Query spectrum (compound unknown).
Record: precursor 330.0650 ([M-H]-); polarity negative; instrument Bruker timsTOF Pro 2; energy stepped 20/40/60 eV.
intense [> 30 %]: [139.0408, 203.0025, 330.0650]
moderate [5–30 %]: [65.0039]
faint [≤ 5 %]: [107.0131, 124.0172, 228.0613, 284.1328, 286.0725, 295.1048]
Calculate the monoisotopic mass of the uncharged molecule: 331.0726. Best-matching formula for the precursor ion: C13H16NO7S-. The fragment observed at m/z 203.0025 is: C7H7O5S-. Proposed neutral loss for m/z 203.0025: C6H9NO2. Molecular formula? C13H17NO7S. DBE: 6. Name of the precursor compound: (2R)-1-{[4-(methoxycarbonyl)-5-methylfuran-2-yl]sulfonyl}piperidine-2-carboxylic acid. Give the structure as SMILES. O=S(=O)(c1cc(C(=O)OC)c(C)o1)N1CCCCC1C(=O)O.
